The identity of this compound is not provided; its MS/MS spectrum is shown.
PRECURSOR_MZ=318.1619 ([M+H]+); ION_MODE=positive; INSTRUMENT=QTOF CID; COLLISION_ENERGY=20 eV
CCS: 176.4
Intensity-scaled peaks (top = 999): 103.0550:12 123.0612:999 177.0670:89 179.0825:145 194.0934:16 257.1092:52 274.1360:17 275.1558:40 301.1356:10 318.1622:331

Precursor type [M+H]+; M(neutral) = 318.1619 - 1.0073 = 317.1546 Da.
Searched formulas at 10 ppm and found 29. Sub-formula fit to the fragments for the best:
C10H20FN9S -0.1 ppm, 93%
C14H21F2N3O3 -1.5 ppm, 100%
C17H20FN3O2 +2.1 ppm, 100%
C15H25FNO3P -3.1 ppm, 93%
C14H24FN3O2S -8.5 ppm, 85%
The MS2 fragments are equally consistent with C17H20FN3O2 and with C14H21F2N3O3; C17H20FN3O2 is the formula (+2.1 ppm, RDBE 9).
Proposed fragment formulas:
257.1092 C15H14FN2O+, loss of C2H7NO
179.0825 C9H11N2O2+, loss of C8H10FN
177.0670 C9H9N2O2+, loss of C8H12FN
123.0612 C8H8F+, loss of C9H13N3O2
Proposed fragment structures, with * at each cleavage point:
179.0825 *C(=O)c1n[nH]c2c1CC(C)OC2C
177.0670 *C(=O)c1n[nH]c2c1CC(C)OC2C
123.0612 *Cc1cc(C)ccc1F
Structure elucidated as Cc1ccc(F)c(CNC(=O)c2n[nH]c3c2CC(C)OC3C)c1; its formula is C17H20FN3O2.
